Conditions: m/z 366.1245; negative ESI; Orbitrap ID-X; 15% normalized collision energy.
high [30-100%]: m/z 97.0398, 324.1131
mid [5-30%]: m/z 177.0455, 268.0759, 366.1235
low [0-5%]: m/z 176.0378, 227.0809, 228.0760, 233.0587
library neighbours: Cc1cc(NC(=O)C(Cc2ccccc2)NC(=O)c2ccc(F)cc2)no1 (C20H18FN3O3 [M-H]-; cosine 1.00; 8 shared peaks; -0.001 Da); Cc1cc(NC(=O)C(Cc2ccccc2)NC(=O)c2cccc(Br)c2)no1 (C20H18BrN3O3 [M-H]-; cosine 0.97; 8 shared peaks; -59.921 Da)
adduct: [M-H]-
formula: C20H18FN3O3
fragments: 324.1131 C18H15FN3O2-, 97.0398 C4H5N2O-
smiles: Cc1cc(NC(=O)C(Cc2ccccc2)NC(=O)c2cccc(F)c2)no1
